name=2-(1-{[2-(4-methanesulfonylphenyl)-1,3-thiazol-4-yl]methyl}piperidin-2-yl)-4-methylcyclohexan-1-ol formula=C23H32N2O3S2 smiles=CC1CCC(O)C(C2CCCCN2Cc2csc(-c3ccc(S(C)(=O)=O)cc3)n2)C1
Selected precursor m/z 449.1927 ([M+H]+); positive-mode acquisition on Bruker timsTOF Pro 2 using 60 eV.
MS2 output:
70.995; 123 / 84.081; 30 (C5H10N+) / 93.070; 27 (C7H9+) / 95.086; 35 (C7H11+) / 98.097; 54 (C6H12N+) / 110.097; 32 (C7H12N+) / 136.112; 26 (C9H14N+) / 173.030; 22 / 178.160; 51 (C12H20N+) / 180.176; 33 (C12H22N+) / 182.028; 160 / 252.015; 999 (C11H10NO2S2+)
Ion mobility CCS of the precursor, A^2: 215.2
